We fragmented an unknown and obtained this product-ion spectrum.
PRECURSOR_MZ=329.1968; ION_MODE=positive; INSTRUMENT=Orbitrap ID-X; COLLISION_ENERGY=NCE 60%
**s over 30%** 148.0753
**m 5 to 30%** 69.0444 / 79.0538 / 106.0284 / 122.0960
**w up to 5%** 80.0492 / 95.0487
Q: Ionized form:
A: [M+H]+
Q: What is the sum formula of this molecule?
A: C18H24N4O2
Q: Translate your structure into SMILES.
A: O=C(NC1CC(Cn2cccn2)CC1O)c1cc2n(c1)CCCC2
